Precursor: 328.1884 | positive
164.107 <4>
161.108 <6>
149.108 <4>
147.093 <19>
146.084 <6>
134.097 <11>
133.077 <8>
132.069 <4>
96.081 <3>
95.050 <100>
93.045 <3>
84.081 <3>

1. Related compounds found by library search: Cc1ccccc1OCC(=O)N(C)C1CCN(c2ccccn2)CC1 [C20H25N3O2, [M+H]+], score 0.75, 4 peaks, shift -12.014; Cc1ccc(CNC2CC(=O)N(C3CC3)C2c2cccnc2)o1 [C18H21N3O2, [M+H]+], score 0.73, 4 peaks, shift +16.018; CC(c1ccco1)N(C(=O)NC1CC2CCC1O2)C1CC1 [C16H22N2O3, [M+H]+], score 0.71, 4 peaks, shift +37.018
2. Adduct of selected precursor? [M+H]+
3. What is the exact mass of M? 327.1808
4. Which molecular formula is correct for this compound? C16H21N7O
5. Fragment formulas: 164.107 C10H14NO+, 161.108 C10H13N2+, 149.108 C9H13N2+, 147.093 C9H11N2+, 146.084 C9H10N2+, 134.097 C9H12N+, 96.081 C6H10N+, 95.050 C6H7O+
6. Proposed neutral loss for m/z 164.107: C6H8N6
7. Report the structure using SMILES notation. CC1(CNC(=O)C2=CCCC2)CCN(c2ccc3nnnn3n2)C1
8. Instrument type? Bruker timsTOF Pro 2
9. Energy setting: 40 eV
10. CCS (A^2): 180.8
